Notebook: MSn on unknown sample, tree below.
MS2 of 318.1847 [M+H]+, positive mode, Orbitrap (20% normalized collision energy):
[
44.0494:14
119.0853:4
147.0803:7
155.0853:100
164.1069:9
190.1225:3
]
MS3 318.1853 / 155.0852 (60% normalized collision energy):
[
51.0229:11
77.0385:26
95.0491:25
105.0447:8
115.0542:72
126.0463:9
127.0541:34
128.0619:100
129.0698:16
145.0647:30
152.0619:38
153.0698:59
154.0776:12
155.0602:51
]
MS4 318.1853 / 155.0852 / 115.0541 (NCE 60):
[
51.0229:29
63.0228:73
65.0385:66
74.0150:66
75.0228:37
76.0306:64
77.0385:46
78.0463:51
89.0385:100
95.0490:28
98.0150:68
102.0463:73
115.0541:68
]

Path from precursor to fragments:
C22H24NO+, minus C10H13NO gives C12H11+, minus C3H4 gives C9H7+
1. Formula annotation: C22H23NO
2. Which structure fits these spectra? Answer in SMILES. Cc1cccc(CCC(=O)NC(C)c2cccc3ccccc23)c1
3. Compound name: (R)-N-(1-(naphthalen-1-yl)ethyl)-3-(m-tolyl)propanamide
